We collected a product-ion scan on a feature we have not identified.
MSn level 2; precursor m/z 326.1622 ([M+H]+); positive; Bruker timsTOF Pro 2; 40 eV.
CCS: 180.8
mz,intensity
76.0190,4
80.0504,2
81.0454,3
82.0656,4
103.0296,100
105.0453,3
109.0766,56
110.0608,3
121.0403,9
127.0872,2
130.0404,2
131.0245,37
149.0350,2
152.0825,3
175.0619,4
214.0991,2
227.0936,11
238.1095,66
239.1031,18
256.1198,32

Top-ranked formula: C17H19N5O2
SMILES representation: CC(C)c1nc(C2CCCN(C(=O)c3ccc(C#N)cn3)C2)no1
